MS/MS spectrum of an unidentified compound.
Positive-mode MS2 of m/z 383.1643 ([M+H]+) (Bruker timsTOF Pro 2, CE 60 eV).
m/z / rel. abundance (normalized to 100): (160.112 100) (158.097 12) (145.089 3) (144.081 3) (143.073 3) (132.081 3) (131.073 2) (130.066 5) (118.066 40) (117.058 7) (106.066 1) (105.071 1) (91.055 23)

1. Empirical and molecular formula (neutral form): C21H23ClN4O
2. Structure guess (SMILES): CN(Cc1nnc(-c2ccccc2Cl)o1)Cc1ccccc1N1CCCC1
